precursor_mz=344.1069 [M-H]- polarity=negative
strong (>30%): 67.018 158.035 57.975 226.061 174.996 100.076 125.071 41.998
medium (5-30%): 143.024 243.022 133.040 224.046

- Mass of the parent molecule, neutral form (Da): 345.1147
- Formula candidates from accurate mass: C9H23N5O5S2 (+0.3 ppm), C18H12FN7 (+1.0 ppm), C17H19N3O3S (-1.6 ppm); 37 CHNOPSFCl formulas within 5 ppm
- What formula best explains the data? C17H19N3O3S
- Fragment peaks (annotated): 174.996 C8H3N2OS-, 67.018 C4H3O-, 57.975 CNS-
- Index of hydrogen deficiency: 10
- MS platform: Orbitrap ID-X
- Energy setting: NCE 60
